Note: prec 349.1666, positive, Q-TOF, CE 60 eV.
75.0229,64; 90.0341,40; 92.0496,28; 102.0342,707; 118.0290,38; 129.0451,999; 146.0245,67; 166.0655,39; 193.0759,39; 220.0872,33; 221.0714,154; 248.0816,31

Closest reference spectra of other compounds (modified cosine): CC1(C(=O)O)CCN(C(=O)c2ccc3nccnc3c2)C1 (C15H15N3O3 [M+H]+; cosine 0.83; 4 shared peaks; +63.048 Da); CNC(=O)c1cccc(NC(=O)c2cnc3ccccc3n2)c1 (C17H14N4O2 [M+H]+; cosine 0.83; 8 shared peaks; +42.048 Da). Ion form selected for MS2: [M+H]+. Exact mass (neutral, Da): 348.1586. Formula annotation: C20H20N4O2. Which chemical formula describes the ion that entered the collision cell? C20H21N4O2+. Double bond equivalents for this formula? 13. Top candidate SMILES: CCN(CC)C(=O)c1cccc(NC(=O)c2cnc3ccccc3n2)c1. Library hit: N-[3-(diethylcarbamoyl)phenyl]quinoxaline-2-carboxamide.
